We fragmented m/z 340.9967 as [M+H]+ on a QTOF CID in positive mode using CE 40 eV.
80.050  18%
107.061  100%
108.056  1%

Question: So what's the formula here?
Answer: C13H13BrN2O2S
Question: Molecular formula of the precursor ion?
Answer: C13H14BrN2O2S+
Question: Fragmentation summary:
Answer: 107.061 C6H7N2+; 80.050 C5H6N+
Question: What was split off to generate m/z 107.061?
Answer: C7H7BrO2S
Question: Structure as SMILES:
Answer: Cc1cc(Br)ccc1S(=O)(=O)NCc1ccncc1
